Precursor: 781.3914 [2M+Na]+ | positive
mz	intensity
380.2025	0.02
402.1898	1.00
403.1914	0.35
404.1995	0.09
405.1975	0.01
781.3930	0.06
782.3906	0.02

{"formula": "C21H25N5O2", "precursor_ion": "C42H50N10NaO4+", "fragments": "402.1898 C21H25N5NaO2+", "instrument": "Bruker timsTOF Pro 2", "collision_energy": "20 eV", "ccs": "261.3"}
